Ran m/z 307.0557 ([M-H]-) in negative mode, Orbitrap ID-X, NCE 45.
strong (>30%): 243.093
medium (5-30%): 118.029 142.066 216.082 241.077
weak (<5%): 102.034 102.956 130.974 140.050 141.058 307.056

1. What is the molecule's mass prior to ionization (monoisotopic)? 308.0619
2. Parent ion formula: C17H11N2O2S-
3. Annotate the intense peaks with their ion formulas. 142.066 C10H8N-; 141.058 C10H7N-; 102.034 C7H4N-
4. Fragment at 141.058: C10H7N-
5. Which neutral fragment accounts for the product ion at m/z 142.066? C7H3NO2S
6. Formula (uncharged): C17H12N2O2S
7. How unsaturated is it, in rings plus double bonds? 13
8. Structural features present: aniline nitrogen; nitrile; sulfonamide; benzene ring
9. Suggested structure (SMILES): N#Cc1ccc(S(=O)(=O)Nc2cccc3ccccc23)cc1
10. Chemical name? 4-cyano-N-(1-naphthyl)benzenesulfonamide
